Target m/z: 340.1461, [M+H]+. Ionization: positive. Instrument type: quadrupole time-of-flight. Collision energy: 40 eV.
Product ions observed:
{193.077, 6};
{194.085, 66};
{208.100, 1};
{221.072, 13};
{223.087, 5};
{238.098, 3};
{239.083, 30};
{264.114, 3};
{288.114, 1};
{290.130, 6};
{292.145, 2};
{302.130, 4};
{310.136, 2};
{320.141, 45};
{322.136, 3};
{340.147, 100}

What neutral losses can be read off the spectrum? H2O (water) to 322.136; FH (hydrogen fluoride) to 320.141. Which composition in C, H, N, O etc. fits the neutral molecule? C19H18FN3O2. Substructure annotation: amide, alcohol, benzene ring, pyrrolidine, imidazole. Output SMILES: O=C(c1ccc(-n2cnc3ccccc32)cc1)N1CC(F)CC1CO.
